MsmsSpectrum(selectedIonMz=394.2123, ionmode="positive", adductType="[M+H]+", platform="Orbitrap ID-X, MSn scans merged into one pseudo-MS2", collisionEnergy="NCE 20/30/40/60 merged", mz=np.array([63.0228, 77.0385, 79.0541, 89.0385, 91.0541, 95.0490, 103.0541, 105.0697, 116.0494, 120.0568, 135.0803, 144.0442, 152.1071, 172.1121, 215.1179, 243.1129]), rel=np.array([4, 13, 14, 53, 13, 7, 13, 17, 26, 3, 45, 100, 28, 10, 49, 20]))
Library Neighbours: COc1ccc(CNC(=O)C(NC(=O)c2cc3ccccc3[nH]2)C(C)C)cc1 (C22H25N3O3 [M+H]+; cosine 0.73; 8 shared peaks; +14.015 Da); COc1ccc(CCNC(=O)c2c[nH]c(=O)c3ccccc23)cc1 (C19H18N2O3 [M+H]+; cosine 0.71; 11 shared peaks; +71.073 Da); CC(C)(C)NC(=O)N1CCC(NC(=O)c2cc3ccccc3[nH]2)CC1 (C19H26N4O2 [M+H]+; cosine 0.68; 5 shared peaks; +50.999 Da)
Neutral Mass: 393.2052
Formula: C23H27N3O3
Fragments: 243.1129 C14H15N2O2+, 215.1179 C13H15N2O+, 152.1071 C9H14NO+, 144.0442 C9H6NO+, 135.0803 C9H11O+, 116.0494 C8H6N+, 105.0697 C8H9+, 89.0385 C7H5+
Smiles: c1(CCNC(=O)C(NC(=O)c2cc3ccccc3[nH]2)C(C)C)ccc(OC)cc1
Name: EiM08-08651
